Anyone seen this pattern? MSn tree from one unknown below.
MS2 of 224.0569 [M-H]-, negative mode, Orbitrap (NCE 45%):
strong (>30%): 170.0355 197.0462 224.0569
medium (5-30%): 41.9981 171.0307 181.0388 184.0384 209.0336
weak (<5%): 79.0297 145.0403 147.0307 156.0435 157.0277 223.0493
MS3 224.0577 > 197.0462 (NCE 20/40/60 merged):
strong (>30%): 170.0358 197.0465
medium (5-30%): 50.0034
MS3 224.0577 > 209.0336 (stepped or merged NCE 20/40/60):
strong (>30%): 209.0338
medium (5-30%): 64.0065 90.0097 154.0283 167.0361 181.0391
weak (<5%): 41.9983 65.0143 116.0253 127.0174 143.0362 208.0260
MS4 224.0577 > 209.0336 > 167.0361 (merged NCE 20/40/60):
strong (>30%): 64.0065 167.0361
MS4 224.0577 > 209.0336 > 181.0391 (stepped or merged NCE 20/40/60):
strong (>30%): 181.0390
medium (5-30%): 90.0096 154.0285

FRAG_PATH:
C11H6N5O- -(CHN)-> C10H5N4O-
C11H6N5O- -(CH3)-> C10H3N5O- -(CNO)-> C9H3N4-
C11H6N5O- -(CH3)-> C10H3N5O- -(CO)-> C9H3N5-
Q: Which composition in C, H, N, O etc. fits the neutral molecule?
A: C11H7N5O
Q: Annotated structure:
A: c12ncccc1c(=O)[nH]c1c(C#N)c(C)nn12
Q: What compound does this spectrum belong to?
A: KDM4D-IN-1
